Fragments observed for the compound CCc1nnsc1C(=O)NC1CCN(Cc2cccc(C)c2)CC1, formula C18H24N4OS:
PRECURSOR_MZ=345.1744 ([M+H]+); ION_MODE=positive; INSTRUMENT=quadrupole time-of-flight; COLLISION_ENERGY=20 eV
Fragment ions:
DOMINANT (30-100%): [105.0702 [C8H9+] / 188.1443 [C13H18N+] / 317.1687]
INTERMEDIATE (5-30%): [186.1285 [C13H16N+] / 231.1495 [C14H19N2O+] / 319.1682 / 345.1745 [C18H25N4OS+]]
MINOR (0-5%): [84.0808 [C5H10N+] / 160.1125 [C11H14N+] / 205.1706 [C13H21N2+] / 234.0960 / 247.1266 / 289.1736]
Collision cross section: 185.1
